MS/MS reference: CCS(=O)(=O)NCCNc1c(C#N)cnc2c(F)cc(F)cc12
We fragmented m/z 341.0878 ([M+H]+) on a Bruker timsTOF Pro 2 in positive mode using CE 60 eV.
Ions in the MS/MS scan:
strong (over 30%)	206.0529 159.0363 218.0528 186.0473
medium (5 to 30%)	152.0312 132.0246 165.0394 205.0579 158.0406 179.0430 164.0316 198.0462 204.0494 190.0339 191.0427 185.0512
